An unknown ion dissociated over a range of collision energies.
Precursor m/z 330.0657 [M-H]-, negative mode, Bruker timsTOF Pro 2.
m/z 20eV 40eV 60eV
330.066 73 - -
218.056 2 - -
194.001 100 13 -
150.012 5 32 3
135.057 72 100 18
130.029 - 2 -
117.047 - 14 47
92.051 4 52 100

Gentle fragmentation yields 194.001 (C9H5ClNO2-) as the main ion, while stronger fragmentation makes 92.051 (C6H6N-) the main ion.
{"formula": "C16H14ClN3O3", "smiles": "NC(=O)c1ccc(NC(=O)CNC(=O)c2cccc(Cl)c2)cc1"}
